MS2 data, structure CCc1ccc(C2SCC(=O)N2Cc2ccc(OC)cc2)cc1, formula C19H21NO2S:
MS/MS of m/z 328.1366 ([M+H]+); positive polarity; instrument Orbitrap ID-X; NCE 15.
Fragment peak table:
<pre>
> 119.0852	208 = C9H11+
> 121.0644	1000 = C8H9O+
> 220.0792	166 = C12H14NOS+
</pre>
